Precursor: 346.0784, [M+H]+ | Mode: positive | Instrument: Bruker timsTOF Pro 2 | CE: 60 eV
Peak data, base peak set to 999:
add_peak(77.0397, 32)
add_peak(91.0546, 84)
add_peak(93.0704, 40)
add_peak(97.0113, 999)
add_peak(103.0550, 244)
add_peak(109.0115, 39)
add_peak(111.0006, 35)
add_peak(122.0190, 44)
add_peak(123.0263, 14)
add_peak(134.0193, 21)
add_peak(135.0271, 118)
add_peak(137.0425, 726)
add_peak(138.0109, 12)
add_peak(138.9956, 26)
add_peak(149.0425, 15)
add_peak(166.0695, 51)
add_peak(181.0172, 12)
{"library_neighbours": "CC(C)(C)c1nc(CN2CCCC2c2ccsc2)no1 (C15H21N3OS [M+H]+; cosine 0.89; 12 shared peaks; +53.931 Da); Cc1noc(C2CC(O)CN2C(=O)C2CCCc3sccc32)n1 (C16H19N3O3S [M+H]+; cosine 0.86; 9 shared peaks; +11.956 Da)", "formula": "C17H16ClN3OS", "smiles": "Clc1ccc(-c2nnc(CN3CCCC3c3ccsc3)o2)cc1"}
